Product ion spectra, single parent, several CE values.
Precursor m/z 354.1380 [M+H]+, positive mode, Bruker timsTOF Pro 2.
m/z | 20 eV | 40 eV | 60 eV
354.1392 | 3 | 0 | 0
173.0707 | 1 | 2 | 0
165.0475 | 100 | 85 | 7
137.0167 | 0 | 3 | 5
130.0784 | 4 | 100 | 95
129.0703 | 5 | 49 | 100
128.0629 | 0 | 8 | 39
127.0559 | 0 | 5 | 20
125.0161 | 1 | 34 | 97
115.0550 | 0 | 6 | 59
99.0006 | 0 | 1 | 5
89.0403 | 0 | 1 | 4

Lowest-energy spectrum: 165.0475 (C10H10Cl+) on top. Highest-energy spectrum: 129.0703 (C10H9+) on top.
1. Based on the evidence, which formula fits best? C20H20ClN3O
2. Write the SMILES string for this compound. Cc1cccn2c(=O)cc(CNC(c3ccc(Cl)cc3)C3CC3)nc12
